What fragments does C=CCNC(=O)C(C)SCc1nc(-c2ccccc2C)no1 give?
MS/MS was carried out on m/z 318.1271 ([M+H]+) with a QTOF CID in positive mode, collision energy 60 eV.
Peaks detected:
116.0503; 999
84.0813; 957 "C5H10N+"
70.0654; 837 "C4H8N+"
91.0548; 691 "C7H7+"
106.0657; 369
133.0765; 349 "C8H9N2+"
73.0108; 295 "C3H5S+"
118.0658; 275
Collision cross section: 173.7
